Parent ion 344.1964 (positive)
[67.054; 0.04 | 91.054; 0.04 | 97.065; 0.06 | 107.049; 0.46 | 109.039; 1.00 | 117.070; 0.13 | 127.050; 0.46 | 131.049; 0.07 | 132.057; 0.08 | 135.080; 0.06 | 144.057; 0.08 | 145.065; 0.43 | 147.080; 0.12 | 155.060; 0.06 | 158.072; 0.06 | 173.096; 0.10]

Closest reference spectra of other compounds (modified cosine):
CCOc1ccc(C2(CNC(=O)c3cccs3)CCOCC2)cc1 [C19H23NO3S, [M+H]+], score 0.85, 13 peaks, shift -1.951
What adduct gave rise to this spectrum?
[M+H]+
Molecular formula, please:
C19H25N3O3
Please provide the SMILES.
CCOc1ccc(C2(CNC(=O)c3ccn(C)n3)CCOCC2)cc1
Instrument:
Orbitrap ID-X
Which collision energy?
60% (normalized)
